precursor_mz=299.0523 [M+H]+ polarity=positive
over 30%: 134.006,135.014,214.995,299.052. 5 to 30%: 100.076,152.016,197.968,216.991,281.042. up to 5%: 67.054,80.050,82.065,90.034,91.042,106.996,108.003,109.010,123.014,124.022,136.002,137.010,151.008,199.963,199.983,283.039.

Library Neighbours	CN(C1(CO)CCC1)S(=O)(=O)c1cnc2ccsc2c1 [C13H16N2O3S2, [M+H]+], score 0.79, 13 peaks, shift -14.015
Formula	C12H14N2O3S2
Smiles	O=S(=O)(NC1CCCC1O)c1cnc2ccsc2c1
Instrument	Bruker timsTOF Pro 2
Collision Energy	20/40/60 eV combined
Ccs	165.7
